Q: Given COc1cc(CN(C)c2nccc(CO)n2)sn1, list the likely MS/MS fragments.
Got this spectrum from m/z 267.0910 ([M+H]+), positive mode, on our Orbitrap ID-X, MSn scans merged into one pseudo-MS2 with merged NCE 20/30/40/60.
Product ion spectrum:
44.979 64
57.987 8
66.034 11
70.995 29
80.013 6
84.998 9
85.010 31
93.045 9
95.060 29
98.006 6
112.993 18
122.071 11
128.016 100
140.082 34
152.082 17
158.071 5
201.077 16
219.088 8
234.111 8
267.091 54
